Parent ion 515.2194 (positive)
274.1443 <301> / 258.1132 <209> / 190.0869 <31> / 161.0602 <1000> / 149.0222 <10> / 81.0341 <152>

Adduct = [2M+H]+
Formula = C15H15NO3
Fragments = 258.1132 C15H16NO3+; 190.0869 C11H12NO2+; 161.0602 C10H9O2+; 81.0341 C5H5O+
Name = N-[(furan-2-yl)methyl]-3-methyl-2,3-dihydro-1-benzofuran-5-carboxamide
Smiles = CC1COc2ccc(C(=O)NCc3ccco3)cc21
Instrument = Bruker timsTOF Pro 2
Collision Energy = 40 eV
Ccs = 224.4
